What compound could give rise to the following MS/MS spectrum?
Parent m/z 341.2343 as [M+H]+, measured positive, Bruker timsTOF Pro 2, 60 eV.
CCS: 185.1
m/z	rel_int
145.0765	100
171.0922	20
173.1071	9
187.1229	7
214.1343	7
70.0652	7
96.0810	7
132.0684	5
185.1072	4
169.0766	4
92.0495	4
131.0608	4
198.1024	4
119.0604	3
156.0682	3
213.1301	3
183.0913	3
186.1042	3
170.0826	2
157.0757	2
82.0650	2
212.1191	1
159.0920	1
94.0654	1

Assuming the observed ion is [M+H]+, M is 341.2343 - 1.0073 = 340.2270 Da.
10 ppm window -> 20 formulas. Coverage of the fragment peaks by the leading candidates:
C17H29FN4O2 -1.3 ppm, 27%
C20H28N4O +2.1 ppm, 99%
C10H26F2N10O +3.3 ppm, 24%
C10H29FN10S -3.3 ppm, 20%
C13H25FN10 +6.6 ppm, 77%
Note: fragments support C20H28N4O best. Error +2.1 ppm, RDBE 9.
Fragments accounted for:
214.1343 C13H16N3+, loss of C7H13NO
187.1229 C12H15N2+, loss of C8H14N2O
185.1072 C12H13N2+, loss of C8H16N2O
173.1071 C11H13N2+, loss of C9H16N2O
171.0922 C11H11N2+, loss of C9H18N2O
145.0765 C9H9N2+, loss of C11H20N2O
132.0684 C8H8N2+, loss of C12H21N2O
96.0810 C6H10N+, loss of C14H19N3O
70.0652 C4H8N+, loss of C16H21N3O
The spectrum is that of N-cyclopropyl-2-{3-[1-(propan-2-yl)-1H-1,3-benzodiazol-2-yl]piperidin-1-yl}acetamide, C20H28N4O, SMILES CC(C)n1c(C2CCCN(CC(=O)NC3CC3)C2)nc2ccccc21.
